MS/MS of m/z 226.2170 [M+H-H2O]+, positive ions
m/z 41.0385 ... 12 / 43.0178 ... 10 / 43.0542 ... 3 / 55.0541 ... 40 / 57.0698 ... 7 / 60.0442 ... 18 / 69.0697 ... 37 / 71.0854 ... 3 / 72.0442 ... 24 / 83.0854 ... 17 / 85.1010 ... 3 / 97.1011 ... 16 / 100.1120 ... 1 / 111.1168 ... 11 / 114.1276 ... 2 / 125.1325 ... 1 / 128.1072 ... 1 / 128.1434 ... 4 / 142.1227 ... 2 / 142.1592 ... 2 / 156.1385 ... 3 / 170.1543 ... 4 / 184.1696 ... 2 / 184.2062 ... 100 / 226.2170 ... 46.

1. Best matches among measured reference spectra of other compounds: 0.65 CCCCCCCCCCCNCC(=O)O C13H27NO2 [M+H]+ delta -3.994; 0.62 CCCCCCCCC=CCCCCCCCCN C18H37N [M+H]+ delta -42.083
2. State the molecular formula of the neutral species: C14H29NO2
3. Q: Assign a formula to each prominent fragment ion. 184.2062 C12H26N+, 97.1011 C7H13+, 83.0854 C6H11+, 72.0442 C3H6NO+, 69.0697 C5H9+, 60.0442 C2H6NO+, 55.0541 C4H7+, 41.0385 C3H5+
4. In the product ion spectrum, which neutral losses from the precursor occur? C2H2O (ketene) to 184.2062
5. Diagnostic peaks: 57.0698 = butyl cation
6. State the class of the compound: Organooxygen compounds / Alcohols and polyols
7. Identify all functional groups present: amide, alcohol, long alkyl chain
8. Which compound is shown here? N-(10-hydroxy-10-methylundecyl)acetamide
9. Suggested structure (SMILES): CC(=O)NCCCCCCCCCC(C)(C)O
10. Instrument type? Orbitrap ID-X, MSn scans merged into one pseudo-MS2
11. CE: stepped or merged NCE 20/30/40/60
